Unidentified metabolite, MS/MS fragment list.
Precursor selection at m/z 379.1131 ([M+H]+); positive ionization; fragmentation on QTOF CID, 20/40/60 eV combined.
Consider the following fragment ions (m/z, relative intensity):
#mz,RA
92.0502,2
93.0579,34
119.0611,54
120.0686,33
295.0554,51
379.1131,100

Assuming [M+H]+, what neutral mass results? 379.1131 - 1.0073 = 378.1058 Da.
A 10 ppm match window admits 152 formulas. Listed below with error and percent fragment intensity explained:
C12H19ClN6O6 +1.0 ppm, 100%
C17H18N2O8 -1.3 ppm, 100%
C18H19FN2O4S +2.3 ppm, 100%
The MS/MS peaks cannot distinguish C18H19FN2O4S from C17H18N2O8. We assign C18H19FN2O4S (+2.3 ppm error, RDBE 10).
Subformula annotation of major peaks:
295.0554 C13H12FN2O3S+, loss of C5H8O
120.0686 C7H8N2+, loss of C11H12FO4S
Matched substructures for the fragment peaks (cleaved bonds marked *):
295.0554 *Oc1ccc(S(=O)(=O)N2CCc3cnccc32)cc1F
120.0686 *N1CCc2cnccc21
What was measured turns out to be c12ccncc1CCN2S(=O)(=O)c1ccc(OC2CCOCC2)c(F)c1, i.e. C18H19FN2O4S.
